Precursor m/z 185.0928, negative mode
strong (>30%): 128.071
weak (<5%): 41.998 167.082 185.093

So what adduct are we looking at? [M-H]-. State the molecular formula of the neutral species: C8H14N2O3. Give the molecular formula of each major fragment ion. 167.082 C8H11N2O2-; 128.071 C6H10NO2-. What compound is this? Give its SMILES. C1CCC(NC(=O)NC)(C(=O)O)C1. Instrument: Orbitrap ID-X, MSn scans merged into one pseudo-MS2. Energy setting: stepped or merged NCE 15/20/40/60.
